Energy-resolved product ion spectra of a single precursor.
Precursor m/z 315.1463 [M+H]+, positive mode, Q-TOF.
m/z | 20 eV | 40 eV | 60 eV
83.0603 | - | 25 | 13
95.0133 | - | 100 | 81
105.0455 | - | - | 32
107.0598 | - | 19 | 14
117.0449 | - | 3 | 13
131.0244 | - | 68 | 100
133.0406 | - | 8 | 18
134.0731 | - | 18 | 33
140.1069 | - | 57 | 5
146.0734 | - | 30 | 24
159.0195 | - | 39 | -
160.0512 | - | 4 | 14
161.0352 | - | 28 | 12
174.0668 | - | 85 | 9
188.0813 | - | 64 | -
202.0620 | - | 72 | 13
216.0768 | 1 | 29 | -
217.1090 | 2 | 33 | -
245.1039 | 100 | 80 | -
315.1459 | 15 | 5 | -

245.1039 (C12H13N4O2+) is most intense at low collision energy but is overtaken by 131.0244 (C7H3N2O+) at high collision energy.
Q: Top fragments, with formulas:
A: 245.1039 C12H13N4O2+, 217.1090 C11H13N4O+, 216.0768 C11H10N3O2+, 202.0620 C10H8N3O2+, 188.0813 C10H10N3O+, 174.0668 C9H8N3O+, 161.0352 C8H5N2O2+, 160.0512 C8H6N3O+
Q: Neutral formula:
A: C16H18N4O3
Q: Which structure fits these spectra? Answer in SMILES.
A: CC(C)C(=O)N1CCN(c2oc(-c3ccco3)nc2C#N)CC1
